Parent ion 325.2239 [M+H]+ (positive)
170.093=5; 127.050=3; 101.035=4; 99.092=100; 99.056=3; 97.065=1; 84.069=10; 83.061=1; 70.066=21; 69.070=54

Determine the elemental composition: C16H28N4O3. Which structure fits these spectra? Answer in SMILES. C(=O)(CN1CCN(C(=O)C2CCCC2)CC1)NC(=O)NCCC. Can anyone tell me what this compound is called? 1-[2-(4-cyclopentanecarbonylpiperazin-1-yl)acetyl]-3-propylurea. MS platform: Bruker timsTOF Pro 2. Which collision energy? 60 eV. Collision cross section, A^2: 189.8.
